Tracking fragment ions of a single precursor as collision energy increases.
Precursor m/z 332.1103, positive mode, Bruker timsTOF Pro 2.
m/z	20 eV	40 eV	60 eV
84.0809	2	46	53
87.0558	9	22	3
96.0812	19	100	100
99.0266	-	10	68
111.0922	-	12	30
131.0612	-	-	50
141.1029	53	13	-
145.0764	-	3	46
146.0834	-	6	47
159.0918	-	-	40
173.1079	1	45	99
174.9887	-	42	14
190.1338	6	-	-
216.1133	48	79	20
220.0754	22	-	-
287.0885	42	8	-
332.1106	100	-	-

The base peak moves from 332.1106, C13H22N3O3S2+, at the lowest energy to 96.0812, C6H10N+, at the highest.
Adduct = [M+H]+
Fragments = 287.0885 C12H19N2O2S2+, 220.0754 C7H14N3O3S+, 174.9887 C6H7O2S2+, 141.1029 C7H13N2O+, 111.0922 C6H11N2+, 99.0266 C5H7S+, 96.0812 C6H10N+, 87.0558 C3H7N2O+
Formula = C13H21N3O3S2
Smiles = CCc1ccc(S(=O)(=O)NC2CCN(CC(N)=O)CC2)s1
Name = 2-[4-(5-ethylthiophene-2-sulfonamido)piperidin-1-yl]acetamide
